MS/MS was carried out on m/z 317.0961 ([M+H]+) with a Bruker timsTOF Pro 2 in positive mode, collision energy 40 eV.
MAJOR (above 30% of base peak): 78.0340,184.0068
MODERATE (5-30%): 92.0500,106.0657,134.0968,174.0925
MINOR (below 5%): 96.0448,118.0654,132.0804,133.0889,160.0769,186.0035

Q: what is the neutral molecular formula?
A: C16H16N2O3S
Q: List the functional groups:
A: amide, benzene ring, pyridine
Q: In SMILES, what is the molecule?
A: S(=O)(=O)(CC(=O)N1CCCc2ccccc21)c1ccccn1
